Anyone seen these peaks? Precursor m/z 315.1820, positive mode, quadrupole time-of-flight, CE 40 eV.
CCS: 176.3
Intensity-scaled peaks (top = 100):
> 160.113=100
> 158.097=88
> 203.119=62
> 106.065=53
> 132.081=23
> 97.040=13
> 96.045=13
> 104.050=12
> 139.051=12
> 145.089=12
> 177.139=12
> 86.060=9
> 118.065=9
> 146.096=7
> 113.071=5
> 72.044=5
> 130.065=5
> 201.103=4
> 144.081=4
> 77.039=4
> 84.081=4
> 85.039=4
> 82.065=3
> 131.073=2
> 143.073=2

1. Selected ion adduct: [M+H]+
2. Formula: C17H22N4O2
3. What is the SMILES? Cc1noc(C)c1NC(=O)NCC1CCN(c2ccccc2)C1
